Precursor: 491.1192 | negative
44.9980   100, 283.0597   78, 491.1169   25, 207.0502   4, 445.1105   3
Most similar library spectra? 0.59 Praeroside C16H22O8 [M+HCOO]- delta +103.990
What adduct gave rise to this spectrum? [M+HCOO]-
Based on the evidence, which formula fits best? C22H22O10
Can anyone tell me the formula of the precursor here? C23H23O12-
Fragment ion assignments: 445.1105 C22H21O10-; 283.0597 C16H11O5-; 44.9980 CHO2-
Which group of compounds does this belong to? Furanoisoflavonoids
Which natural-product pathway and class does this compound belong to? Shikimates and Phenylpropanoids; Isoflavonoids
Proposed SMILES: OCC1OC(Oc2ccc3c(c2)OCC2c4cc5c(cc4OC32)OCO5)C(O)C(O)C1O
Which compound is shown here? Trifolirhizin
Which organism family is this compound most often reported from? Fabaceae
Instrument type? Orbitrap ID-X
Which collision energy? 15% (normalized)
